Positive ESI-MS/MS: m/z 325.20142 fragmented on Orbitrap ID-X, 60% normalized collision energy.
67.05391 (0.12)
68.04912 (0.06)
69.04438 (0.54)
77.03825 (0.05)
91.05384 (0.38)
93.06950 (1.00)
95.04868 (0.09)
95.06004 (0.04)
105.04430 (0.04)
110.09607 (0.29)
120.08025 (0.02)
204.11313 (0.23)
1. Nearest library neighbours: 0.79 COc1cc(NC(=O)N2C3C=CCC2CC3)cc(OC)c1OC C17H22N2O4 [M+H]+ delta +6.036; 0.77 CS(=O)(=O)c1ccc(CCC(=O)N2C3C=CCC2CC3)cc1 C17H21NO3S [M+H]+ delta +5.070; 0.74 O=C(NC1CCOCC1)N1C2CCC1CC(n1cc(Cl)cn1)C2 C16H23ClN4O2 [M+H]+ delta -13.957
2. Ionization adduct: [M+H]+
3. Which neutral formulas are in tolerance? C15H29FO6 (-2.1 ppm), C19H24N4O (-2.7 ppm), C11H26ClFN8 (-3.6 ppm); 13 CHNOPSFCl formulas within 5 ppm
4. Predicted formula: C19H24N4O
5. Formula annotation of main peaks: 93.06950 C7H9+, 91.05384 C7H7+, 69.04438 C3H5N2+
6. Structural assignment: Cc1ccc(NC(=O)N2C3CCC2CC(n2cccn2)C3)cc1C
